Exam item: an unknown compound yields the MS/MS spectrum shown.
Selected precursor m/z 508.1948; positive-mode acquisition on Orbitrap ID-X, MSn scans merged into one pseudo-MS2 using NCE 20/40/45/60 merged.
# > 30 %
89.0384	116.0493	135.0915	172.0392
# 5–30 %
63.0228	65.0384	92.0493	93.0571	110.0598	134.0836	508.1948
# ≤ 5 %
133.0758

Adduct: [M+H]+
Formula: C27H24F3N5O2
Smiles: O=C(Nc1cc(C(F)(F)F)ccc1N1CCN(Cc2ccccn2)CC1)c1ccc(-c2ccncc2)o1
Name: SPHINX31
